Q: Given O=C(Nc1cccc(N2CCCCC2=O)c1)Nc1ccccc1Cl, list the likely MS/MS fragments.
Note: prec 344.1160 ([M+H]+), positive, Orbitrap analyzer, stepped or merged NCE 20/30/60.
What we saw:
m/z	rel. int.	Annotation
55.0541	31	C4H7+
82.0649	63	C5H8N+
92.0493	50	C6H6N+
93.0572	42	C6H7N+
128.0260	227	C6H7ClN+
132.0443	30	C8H6NO+
145.0759	36	C9H9N2+
147.0551	31	C8H7N2O+
147.0915	28	C9H11N2+
161.0708	38	C9H9N2O+
173.0709	190	C10H9N2O+
189.1022	23	C11H13N2O+
217.0974	1000	C12H13N2O2+
344.1160	304	C18H19ClN3O2+
